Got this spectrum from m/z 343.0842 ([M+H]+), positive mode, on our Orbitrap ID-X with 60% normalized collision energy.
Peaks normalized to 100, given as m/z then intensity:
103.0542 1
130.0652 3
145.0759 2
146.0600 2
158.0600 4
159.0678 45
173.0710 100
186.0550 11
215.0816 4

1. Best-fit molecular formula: C18H15ClN2O3
2. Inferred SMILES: O=C(COc1ccc(Cl)cc1)NCc1cncc(-c2ccco2)c1
